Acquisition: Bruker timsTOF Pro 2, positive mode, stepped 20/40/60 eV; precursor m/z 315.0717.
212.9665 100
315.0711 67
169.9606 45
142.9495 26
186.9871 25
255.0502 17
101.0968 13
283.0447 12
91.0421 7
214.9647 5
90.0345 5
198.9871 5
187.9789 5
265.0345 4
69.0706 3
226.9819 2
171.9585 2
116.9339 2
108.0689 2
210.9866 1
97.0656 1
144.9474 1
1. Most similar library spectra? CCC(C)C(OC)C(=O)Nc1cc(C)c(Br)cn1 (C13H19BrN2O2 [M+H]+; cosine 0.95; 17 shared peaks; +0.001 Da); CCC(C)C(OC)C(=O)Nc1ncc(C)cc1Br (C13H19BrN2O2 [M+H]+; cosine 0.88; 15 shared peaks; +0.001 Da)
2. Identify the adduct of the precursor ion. [M+H]+
3. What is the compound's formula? C13H19BrN2O2
4. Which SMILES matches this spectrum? CCC(C)C(OC)C(=O)Nc1ccc(Br)c(C)n1
